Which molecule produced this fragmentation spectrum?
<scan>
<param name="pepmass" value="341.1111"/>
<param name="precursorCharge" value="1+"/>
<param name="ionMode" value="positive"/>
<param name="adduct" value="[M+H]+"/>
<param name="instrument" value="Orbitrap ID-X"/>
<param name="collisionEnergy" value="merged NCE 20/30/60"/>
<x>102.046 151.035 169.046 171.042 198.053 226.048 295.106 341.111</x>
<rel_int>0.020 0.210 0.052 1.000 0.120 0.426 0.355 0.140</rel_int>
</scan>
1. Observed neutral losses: CH2O2 (formic acid (or H2O + CO)) to 295.106
2. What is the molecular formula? C16H15F3N2O3
3. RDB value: 9
4. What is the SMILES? O=C(O)C1CCCN1Cc1coc(-c2ccccc2C(F)(F)F)n1
